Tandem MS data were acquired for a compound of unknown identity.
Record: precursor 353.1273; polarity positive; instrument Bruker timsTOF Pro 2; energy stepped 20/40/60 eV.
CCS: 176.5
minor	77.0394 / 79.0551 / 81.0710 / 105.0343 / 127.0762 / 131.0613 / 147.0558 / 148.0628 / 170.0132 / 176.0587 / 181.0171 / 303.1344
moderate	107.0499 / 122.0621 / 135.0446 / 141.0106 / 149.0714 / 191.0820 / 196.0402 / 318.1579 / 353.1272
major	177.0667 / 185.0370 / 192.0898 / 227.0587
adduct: [M+H]+
formula: C17H21ClN2O4
smiles: COc1ccc(Cc2noc(C3CCOC(C)C3)n2)c(Cl)c1OC
name: 3-[(2-chloro-3,4-dimethoxyphenyl)methyl]-5-(2-methyloxan-4-yl)-1,2,4-oxadiazole
